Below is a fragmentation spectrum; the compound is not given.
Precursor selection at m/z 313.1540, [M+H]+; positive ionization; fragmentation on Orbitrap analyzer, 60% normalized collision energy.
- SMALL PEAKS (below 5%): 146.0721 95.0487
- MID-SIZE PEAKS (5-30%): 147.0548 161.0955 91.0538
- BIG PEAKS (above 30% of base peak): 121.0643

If [M+H]+ is correct, the neutral compound is 313.1540 - 1.0073 = 312.1467 Da.
With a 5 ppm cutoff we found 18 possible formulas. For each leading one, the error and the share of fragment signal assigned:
C13H21ClN6O +0.6 ppm, 100%
C12H21N6O2P +1.2 ppm, 100%
C18H20N2O3 -2.1 ppm, 100%
C11H17FN8O2 +2.8 ppm, 100%
C11H20N8OS -4.3 ppm, 100%
Rather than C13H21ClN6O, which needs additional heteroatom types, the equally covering C18H20N2O3 is selected (-2.1 ppm, RDBE 10).
Formulas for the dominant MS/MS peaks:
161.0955 C11H13O+, loss of C7H8N2O2
147.0548 C8H7N2O+, loss of C10H14O2
146.0721 C10H10O+, loss of C8H11N2O2
121.0643 C8H9O+, loss of C10H12N2O2; methoxybenzyl
95.0487 C6H7O+, loss of C12H14N2O2
91.0538 C7H7+, loss of C11H14N2O3; benzyl/tropylium
Fragments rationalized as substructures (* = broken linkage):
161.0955 *CC(*)(C)Cc1ccc(OC)cc1
147.0548 *CNc1nc2ccccc2o1
121.0643 *Cc1ccc(OC)cc1
95.0487 *Oc1ccc(*)cc1
Annotation: COc1ccc(CC(C)(O)CNc2nc3ccccc3o2)cc1, C18H20N2O3
